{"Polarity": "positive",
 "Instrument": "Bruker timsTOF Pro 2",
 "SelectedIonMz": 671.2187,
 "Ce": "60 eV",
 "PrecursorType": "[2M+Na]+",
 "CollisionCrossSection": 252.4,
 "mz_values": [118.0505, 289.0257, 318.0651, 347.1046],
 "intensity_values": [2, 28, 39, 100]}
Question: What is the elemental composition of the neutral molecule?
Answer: C15H20N2O4S
Question: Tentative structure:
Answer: c1cc(OCC)c(S(=O)(=O)n2nc(C)cc2C)cc1OCC
